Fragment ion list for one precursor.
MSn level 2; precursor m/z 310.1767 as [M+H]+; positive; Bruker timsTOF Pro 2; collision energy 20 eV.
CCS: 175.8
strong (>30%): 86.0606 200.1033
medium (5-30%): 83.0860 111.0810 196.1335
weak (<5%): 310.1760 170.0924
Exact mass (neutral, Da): 309.1689
What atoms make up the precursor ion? C15H24N3O4+
Assign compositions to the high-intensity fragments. 200.1033 C8H14N3O3+, 196.1335 C11H18NO2+, 111.0810 C7H11O+, 86.0606 C4H8NO+, 83.0860 C6H11+
Can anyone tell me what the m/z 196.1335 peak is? C11H18NO2+
Neutral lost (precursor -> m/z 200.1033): C7H10O
Formula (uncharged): C15H23N3O4
Compute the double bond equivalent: 6
Q: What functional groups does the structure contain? amide; methoxy; morpholine
Proposed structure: o1nc(C2COCCN2C(=O)C2CC(C)(C)C2)nc1COC
